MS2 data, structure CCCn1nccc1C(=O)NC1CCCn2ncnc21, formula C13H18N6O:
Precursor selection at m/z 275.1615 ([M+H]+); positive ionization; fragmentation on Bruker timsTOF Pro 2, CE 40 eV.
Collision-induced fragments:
95.0244   100,
122.0721   39,
137.0719   42
Ion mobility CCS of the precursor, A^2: 166.9
